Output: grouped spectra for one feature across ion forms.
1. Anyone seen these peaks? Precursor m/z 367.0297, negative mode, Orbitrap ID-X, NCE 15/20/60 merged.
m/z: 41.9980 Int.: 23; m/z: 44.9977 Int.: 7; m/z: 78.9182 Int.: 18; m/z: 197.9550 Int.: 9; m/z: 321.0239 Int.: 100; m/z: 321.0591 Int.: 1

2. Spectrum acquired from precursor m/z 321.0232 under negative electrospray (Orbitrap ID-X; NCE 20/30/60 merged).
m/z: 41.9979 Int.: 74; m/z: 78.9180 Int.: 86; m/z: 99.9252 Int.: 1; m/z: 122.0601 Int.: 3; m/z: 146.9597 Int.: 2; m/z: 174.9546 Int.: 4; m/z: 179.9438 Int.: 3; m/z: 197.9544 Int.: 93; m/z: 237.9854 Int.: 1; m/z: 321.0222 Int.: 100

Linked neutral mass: 322.0315 from 367.0297 as [M+HCOO]-, 322.0305 from 321.0232 as [M-H]-
- Which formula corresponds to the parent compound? C14H15BrN2O2
- Major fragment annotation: from the [M+HCOO]- precursor, 321.0239 C14H14BrN2O2-; 78.9182 Br-; 41.9980 CNO-
- Suggested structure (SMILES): O=C(NC1CC(=O)N(C2CC2)C1)c1ccc(Br)cc1
